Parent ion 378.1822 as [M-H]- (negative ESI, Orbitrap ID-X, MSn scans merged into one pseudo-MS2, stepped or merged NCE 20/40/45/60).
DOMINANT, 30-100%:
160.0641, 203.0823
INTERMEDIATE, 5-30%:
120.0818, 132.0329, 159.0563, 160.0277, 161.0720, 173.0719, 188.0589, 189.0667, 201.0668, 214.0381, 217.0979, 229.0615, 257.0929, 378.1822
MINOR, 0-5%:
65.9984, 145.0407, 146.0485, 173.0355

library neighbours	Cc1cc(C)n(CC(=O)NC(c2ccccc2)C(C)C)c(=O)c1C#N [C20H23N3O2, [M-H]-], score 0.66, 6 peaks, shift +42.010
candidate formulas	C22H25N3O3 (-0.3 ppm), C16H30ClF4NO2 (-1.7 ppm), C16H31Cl2N5O (-2.9 ppm), C17H25F4N3O2 (+3.1 ppm); 29 CHNOPSFCl formulas within 5 ppm
formula	C22H25N3O3
name	N-(4-ethylphenyl)-2-(2-isopropyl-6,7-dihydro-1H-[1,4]dioxino[2,3-f]benzimidazol-1-yl)acetamide
smiles	CCc1ccc(NC(=O)Cn2c(C(C)C)nc3cc4c(cc32)OCCO4)cc1
